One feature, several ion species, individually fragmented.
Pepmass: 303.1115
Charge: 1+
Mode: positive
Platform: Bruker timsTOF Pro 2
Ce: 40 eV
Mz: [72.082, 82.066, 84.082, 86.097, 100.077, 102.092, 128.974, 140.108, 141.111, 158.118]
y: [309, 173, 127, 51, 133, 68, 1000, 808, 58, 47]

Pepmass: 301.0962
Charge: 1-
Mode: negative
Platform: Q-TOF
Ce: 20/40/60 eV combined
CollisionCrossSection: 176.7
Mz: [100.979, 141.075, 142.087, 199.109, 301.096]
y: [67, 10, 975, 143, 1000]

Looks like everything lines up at 302.1042 from 303.1115 as [M+H]+, 302.1035 from 301.0962 as [M-H]- neutral.
Question: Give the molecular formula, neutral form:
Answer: C13H19ClN2O4
Question: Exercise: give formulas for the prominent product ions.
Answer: from the [M+H]+ precursor, 140.108 C8H14NO+; 128.974 C5H2ClO2+; 100.077 C5H10NO+; 82.066 C5H8N+; 72.082 C4H10N+
Question: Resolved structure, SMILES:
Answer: CC1COCC(CO)(CNC(=O)c2coc(Cl)c2)N1C
